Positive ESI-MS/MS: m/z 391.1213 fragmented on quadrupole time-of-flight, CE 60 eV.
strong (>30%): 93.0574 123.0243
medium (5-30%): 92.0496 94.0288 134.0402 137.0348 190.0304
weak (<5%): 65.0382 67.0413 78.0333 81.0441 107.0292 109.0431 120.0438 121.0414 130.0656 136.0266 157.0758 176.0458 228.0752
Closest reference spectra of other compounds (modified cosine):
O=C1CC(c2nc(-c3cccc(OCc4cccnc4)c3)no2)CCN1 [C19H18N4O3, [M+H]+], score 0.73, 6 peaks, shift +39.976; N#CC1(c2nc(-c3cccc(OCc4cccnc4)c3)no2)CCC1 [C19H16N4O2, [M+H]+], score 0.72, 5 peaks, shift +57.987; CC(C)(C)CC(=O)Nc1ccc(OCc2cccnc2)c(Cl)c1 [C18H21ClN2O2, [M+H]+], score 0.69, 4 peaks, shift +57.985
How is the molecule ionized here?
[M+H]+
State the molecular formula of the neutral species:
C21H15FN4O3
What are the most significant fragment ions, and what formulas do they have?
190.0304 C10H5FNO2+; 137.0348 C6H5N2O2+; 92.0496 C6H6N+
Structure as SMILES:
O=C(Nc1ncccc1OCc1ccncc1)c1cc(-c2ccccc2F)on1
